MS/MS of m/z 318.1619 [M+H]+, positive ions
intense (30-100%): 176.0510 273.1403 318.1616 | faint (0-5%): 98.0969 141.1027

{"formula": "C17H20FN3O2", "fragments": "273.1403 C16H18FN2O+; 176.0510 C10H7FNO+; 98.0969 C6H12N+", "neutral_losses": "CH3NO (formamide (or NH3 + CO)) to 273.1403", "smiles": "C1CCN(Cc2ccc(-c3ncco3)cc2F)C(C)(C(N)=O)C1", "name": "1-{[2-fluoro-4-(1,3-oxazol-2-yl)phenyl]methyl}-2-methylpiperidine-2-carboxamide", "instrument": "Bruker timsTOF Pro 2", "collision_energy": "20 eV", "ccs": "174.8"}
